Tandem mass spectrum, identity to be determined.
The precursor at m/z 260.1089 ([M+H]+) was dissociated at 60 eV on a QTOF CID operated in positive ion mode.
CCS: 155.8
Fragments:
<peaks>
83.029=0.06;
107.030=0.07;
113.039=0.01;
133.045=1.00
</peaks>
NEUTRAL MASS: 259.1009
PRECURSOR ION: C15H15FNO2+
FRAGMENTS: 133.045 C9H6F+
FORMULA: C15H14FNO2
RDBE: 9
GROUPS: amide; benzene ring; pyrrolidine; furan; aryl fluoride
SMILES: O=C(c1ccc(-c2ccccc2F)o1)N1CCCC1
